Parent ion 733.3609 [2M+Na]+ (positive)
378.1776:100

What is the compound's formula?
C18H24F3N3O
Instrument:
Bruker timsTOF Pro 2
Collision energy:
20/40/60 eV combined
CCS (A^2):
251.2
